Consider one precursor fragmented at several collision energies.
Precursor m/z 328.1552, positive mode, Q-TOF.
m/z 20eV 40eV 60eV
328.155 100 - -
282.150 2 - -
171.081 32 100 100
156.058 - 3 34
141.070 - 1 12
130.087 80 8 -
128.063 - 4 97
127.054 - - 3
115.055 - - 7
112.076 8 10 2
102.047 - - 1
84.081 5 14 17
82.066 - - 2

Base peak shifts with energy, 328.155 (C19H22NO4+) first, then 171.081 (C12H11O+) at the top of the ramp.
Which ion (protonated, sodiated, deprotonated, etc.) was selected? [M+H]+. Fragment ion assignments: 171.081 C12H11O+, 156.058 C11H8O+, 141.070 C11H9+, 130.087 C6H12NO2+, 128.063 C10H8+, 112.076 C6H10NO+, 84.081 C5H10N+. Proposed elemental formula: C19H21NO4. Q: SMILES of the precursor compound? COc1ccc2cccc(CC(=O)N3CCC(C)(C(=O)O)C3)c2c1.
